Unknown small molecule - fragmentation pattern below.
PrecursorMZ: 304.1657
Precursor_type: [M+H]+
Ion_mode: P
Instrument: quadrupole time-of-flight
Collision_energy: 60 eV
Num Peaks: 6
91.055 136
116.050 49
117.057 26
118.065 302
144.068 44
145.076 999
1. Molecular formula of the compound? C16H21N3O3
2. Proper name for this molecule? 3,3-dimethyl-2-{[(5-methyl-1H-1,3-benzodiazol-2-yl)methyl]carbamoyl}butanoic acid
3. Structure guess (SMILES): Cc1ccc2[nH]c(CNC(=O)C(C(=O)O)C(C)(C)C)nc2c1
